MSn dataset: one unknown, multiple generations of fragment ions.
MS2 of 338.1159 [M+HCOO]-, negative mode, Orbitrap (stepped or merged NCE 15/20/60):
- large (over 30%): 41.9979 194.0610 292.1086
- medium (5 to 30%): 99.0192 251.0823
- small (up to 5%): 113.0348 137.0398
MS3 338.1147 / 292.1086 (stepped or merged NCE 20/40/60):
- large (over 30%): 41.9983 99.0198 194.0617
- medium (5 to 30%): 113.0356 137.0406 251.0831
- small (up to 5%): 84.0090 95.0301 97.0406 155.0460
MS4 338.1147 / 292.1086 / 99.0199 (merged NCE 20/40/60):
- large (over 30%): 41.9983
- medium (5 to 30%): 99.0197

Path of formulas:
C15H17FN3O5-, minus CH2O2 gives C14H15FN3O3-
1. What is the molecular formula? C14H16FN3O3
2. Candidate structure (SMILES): Cc1nocc1NC(=O)NCC(C)(O)c1ccc(F)cc1
